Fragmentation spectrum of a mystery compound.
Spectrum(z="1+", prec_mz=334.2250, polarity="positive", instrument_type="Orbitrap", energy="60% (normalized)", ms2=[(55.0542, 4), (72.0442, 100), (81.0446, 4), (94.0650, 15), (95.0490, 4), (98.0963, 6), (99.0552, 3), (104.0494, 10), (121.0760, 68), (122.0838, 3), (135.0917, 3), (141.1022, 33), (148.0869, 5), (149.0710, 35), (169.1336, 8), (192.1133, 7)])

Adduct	[M+H]+
Neutral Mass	333.2165
Formula	C17H27N5O2
Rdbe	7
Groups	amide; urea; piperazine; imidazole
Smiles	CN(C)C(=O)N1CCN(C(=O)C2CCn3cncc3C2)C(C)(C)C1
Name	4-{5H,6H,7H,8H-imidazo[1,5-a]pyridine-7-carbonyl}-N,N,3,3-tetramethylpiperazine-1-carboxamide
